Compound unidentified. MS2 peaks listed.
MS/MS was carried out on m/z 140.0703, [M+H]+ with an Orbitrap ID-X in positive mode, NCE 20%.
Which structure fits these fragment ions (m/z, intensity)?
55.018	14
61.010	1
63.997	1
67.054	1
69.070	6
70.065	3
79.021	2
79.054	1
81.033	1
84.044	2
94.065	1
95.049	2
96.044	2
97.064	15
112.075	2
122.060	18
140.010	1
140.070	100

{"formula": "C7H9NO2", "groups": "imide", "name": "Rolziracetam", "smiles": "O=C1CCC2CCC(=O)N12"}
